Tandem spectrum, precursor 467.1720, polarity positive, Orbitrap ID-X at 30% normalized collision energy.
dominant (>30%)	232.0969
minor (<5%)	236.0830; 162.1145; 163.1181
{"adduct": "[M+H]+", "candidate_formulas": "C24H23FN4O5 (-1.1 ppm), C27H30O3S2 (+2.3 ppm), C26H27ClN2O4 (-2.6 ppm); 144 CHNOPSFCl formulas within 5 ppm", "formula": "C24H23FN4O5", "groups": "ester, methoxy, benzene ring, aryl fluoride", "smiles": "c1(C)ccc(-n2nnc(C(=O)OCc3nc(-c4cccc(OC)c4OC)oc3C)c2C)cc1F"}
